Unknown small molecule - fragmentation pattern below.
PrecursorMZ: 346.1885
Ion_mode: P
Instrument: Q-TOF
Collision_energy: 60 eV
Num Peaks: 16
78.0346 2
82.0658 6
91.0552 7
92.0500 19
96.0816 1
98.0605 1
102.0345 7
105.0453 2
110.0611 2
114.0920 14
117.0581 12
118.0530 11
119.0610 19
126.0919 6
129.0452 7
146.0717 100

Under [M+H]+, neutral M equals 346.1885 - 1.0073 = 345.1812 Da.
Of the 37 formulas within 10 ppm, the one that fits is C17H23N5O3 (+3.3 ppm, RDBE 9).
Given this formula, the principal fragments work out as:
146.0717 C8H8N3+, loss of C9H16N2O3
129.0452 C8H5N2+, loss of C9H19N3O3
126.0919 C7H12NO+, loss of C10H12N4O2
119.0610 C7H7N2+, loss of C10H17N3O3
114.0920 C6H12NO+, loss of C11H12N4O2
92.0500 C6H6N+, loss of C11H18N4O3
82.0658 C5H8N+, loss of C12H16N4O3
Substructure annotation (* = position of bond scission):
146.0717 *Cn1nc(C)c2cccnc21
114.0920 *N1CCCC1(*)COC
Match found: C17H23N5O3 / CNC(=O)C1(COC)CCCN1C(=O)Cn1nc(C)c2cccnc21
